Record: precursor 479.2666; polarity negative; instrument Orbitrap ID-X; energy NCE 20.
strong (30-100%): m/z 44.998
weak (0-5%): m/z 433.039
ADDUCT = [M+HCOO]-
CANDIDATE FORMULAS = C26H34N4O2 (+0.5 ppm), C22H39FO7 (+1.0 ppm), C21H34F4N4O (+3.5 ppm), C25H38O6 (+3.6 ppm), C19H31FN10O (+4.1 ppm); 31 CHNOPSFCl formulas within 5 ppm
FORMULA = C26H34N4O2
SMILES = NC(=O)C1CCCN(c2ccc(C(=O)NC3CCN(CCc4ccccc4)CC3)cc2)C1
